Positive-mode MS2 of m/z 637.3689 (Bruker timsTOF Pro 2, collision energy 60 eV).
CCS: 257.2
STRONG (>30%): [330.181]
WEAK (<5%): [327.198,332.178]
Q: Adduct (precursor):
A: [2M+Na]+
Q: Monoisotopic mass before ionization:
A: 307.1896
Q: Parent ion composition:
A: C32H50N6NaO6+
Q: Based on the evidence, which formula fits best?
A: C16H25N3O3
Q: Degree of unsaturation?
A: 6
Q: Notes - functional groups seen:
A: ester, amide, methoxy, pyrazole
Q: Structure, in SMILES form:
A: CCC1CCC(NC(=O)C(C)n2cccn2)(C(=O)OC)CC1
